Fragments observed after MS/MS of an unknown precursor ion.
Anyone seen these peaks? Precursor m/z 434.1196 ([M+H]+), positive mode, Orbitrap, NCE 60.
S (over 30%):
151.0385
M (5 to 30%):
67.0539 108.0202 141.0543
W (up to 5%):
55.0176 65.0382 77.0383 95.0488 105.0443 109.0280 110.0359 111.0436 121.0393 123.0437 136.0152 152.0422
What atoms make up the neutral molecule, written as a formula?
C22H18F3NO5
Structural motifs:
amide, phenol, methoxy, benzene ring, trifluoromethyl
Propose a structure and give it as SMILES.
COc1cccc(Oc2ccc(C(F)(F)F)cc2NC(=O)c2ccc(O)c(OC)c2)c1
